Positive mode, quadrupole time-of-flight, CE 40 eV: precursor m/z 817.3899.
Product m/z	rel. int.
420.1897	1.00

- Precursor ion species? [2M+Na]+
- What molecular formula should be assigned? C22H27N3O4
- Note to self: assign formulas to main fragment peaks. 420.1897 C22H27N3NaO4+
